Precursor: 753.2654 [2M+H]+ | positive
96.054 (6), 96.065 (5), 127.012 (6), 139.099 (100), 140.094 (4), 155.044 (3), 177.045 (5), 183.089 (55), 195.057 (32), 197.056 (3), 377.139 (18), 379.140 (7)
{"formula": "C18H21ClN4O3", "fragments": "195.057 C11H12ClO+; 183.089 C7H11N4O2+; 139.099 C6H11N4+", "smiles": "c12nnc(C)n1CC(C(=O)O)N(C(=O)CC(C)Cc1ccc(Cl)cc1)C2", "instrument": "Bruker timsTOF Pro 2", "collision_energy": "60 eV", "ccs": "264.1"}
